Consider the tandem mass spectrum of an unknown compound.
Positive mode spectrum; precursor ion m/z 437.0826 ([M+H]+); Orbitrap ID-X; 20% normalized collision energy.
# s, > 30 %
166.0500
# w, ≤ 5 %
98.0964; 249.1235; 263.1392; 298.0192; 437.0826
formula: C18H21BrN4O4
smiles: COc1cc(=O)n(C)cc1C(=O)N1CCC(COc2ncc(Br)cn2)CC1
